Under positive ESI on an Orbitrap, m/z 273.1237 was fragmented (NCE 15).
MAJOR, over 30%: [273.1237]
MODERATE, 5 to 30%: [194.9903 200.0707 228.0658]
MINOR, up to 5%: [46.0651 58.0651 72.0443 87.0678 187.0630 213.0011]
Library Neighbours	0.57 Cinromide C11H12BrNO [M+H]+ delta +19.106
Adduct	[M+H]+
Candidate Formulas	C15H16N2O3 (+1.2 ppm), C8H22ClN4O2P (-1.7 ppm), C12H17FN2O4 (-3.0 ppm), C10H17ClN6O (+4.4 ppm), C12H23ClF2S (-4.7 ppm); 14 CHNOPSFCl formulas within 5 ppm
Formula	C15H16N2O3
Fragments	228.0658 C13H10NO3+, 200.0707 C12H10NO2+, 72.0443 C3H6NO+
Smiles	CN(C)C(=O)COc1ccc(Oc2ccccn2)cc1
